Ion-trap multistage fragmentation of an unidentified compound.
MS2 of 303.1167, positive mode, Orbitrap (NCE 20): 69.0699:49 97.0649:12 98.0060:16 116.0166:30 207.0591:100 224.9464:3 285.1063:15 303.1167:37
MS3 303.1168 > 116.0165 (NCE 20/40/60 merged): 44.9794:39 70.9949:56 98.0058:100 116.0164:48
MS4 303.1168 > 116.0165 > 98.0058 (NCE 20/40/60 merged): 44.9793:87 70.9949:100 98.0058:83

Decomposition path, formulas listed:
C16H19N2O2S+ -(C12H13NO)-> C4H6NOS+ -(H2O)-> C4H4NS+
Q: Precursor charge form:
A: [M+H]+
Q: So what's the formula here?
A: C16H18N2O2S
Q: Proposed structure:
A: c1(OCc2cscn2)cccc(NC(=O)C2CCCC2)c1
